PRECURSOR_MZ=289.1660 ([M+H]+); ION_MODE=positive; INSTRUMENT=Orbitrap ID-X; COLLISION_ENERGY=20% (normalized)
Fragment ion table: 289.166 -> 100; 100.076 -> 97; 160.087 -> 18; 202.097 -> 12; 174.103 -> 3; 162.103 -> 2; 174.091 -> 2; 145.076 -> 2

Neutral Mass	288.1586
Precursor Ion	C15H21N4O2+
Fragments	202.097 C11H12N3O+, 174.103 C10H12N3+, 160.087 C9H10N3+, 100.076 C5H10NO+
Neutral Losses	C4H9NO (morpholine) to 202.097
Diagnostic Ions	100.076 = methylene-morpholinium
Formula	C15H20N4O2
Rdbe	8
Groups	amide; tertiary amine; benzene ring; morpholine; imidazole
Smiles	Cn1c(CNC(=O)CN2CCOCC2)nc2ccccc21
